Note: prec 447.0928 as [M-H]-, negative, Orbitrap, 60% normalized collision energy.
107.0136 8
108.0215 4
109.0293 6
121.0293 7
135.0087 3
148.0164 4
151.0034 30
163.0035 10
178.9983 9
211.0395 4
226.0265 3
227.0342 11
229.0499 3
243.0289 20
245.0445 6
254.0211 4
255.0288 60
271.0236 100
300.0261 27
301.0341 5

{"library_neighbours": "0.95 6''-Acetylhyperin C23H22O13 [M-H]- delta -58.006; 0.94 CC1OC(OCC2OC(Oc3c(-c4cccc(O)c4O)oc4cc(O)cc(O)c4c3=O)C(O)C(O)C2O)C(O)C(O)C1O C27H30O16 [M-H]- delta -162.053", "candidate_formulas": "C21H20O11 (-1.1 ppm), C26H16N4O2S (+1.5 ppm), C14H20N6O9S (-2.6 ppm), C11H21ClF4N4O8 (+3.7 ppm); 173 CHNOPSFCl formulas within 5 ppm", "formula": "C21H20O11", "fragments": "300.0261 C15H8O7-, 271.0236 C14H7O6-, 255.0288 C14H7O5-, 243.0289 C13H7O5-, 151.0034 C7H3O4-", "diagnostic_ions": "151.0034 = flavonoid A-ring RDA ion (1,3A-)", "class": "Flavonoid glycosides", "np_class": "Shikimates and Phenylpropanoids; Flavonoids", "smiles": "CC1OC(Oc2c(-c3ccc(O)c(O)c3)oc3cc(O)cc(O)c3c2=O)C(O)C(O)C1O", "name": "quercitrin", "reported_from": "Hypericum perforatum, Malus pumila, Malus domestica, Hypericum maculatum, among others"}
